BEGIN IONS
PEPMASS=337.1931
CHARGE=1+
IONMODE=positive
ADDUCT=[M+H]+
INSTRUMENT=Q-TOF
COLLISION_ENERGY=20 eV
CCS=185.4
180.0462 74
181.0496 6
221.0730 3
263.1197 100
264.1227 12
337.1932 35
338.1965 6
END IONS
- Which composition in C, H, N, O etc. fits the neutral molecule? C18H25FN2O3
- Formula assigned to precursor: C18H26FN2O3+
- Identify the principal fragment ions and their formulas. 263.1197 C14H16FN2O2+, 180.0462 C9H7FNO2+
- Tentative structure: CC(=O)Nc1ccc(F)c(C(=O)N2CCC(OCC(C)C)CC2)c1
